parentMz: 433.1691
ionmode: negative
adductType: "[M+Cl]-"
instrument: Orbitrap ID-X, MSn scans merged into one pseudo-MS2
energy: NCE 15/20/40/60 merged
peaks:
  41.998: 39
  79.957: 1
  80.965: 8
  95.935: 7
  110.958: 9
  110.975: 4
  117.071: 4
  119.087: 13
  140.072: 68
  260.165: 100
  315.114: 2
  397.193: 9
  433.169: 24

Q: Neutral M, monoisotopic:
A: 398.2006
Q: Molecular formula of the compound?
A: C23H27FN2O3
Q: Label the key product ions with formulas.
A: 397.193 C23H26FN2O3-, 260.165 C16H22NO2-, 140.072 C7H10NO2-, 119.087 C9H11-, 41.998 CNO-
Q: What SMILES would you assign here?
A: C1CCC(NC(=O)C(CC)c2ccccc2)CC1OC(=O)Nc1ccc(F)cc1
